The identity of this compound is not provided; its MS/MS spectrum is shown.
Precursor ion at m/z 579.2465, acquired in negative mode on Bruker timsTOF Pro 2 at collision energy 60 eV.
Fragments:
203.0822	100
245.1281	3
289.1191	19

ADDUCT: [2M-H]-
FORMULA: C15H18N2O4
NAME: 3-{[2-oxo-1-(propan-2-yl)pyrrolidin-3-yl]carbamoyl}benzoic acid
SMILES: CC(C)N1CCC(NC(=O)c2cccc(C(=O)O)c2)C1=O
